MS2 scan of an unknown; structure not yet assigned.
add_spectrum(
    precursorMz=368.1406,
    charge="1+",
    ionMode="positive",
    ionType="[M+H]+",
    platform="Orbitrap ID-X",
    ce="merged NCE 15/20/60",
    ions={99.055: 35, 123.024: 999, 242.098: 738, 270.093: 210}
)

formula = C20H18FN3O3
rdbe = 13
groups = amide, benzene ring, aryl fluoride
smiles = Cc1cc(NC(=O)C(Cc2ccccc2)NC(=O)c2ccccc2F)no1
